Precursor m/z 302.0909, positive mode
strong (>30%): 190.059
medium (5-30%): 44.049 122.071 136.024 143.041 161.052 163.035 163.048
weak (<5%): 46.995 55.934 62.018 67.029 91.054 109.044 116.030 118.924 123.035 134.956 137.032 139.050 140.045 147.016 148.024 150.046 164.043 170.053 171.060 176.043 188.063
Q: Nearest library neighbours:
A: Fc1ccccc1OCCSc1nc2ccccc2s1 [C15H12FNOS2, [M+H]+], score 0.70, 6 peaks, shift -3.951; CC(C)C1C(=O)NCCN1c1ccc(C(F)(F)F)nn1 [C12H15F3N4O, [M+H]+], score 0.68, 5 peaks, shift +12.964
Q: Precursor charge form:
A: [M+H]+
Q: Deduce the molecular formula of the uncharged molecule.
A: C13H11F4N3O
Q: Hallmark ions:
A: 109.044 = fluorobenzyl
Q: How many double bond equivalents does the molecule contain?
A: 8
Q: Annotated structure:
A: Fc1ccc(OCCNc2cc(C(F)(F)F)ncn2)cc1
Q: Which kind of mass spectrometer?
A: Orbitrap ID-X
Q: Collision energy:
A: 60% (normalized)
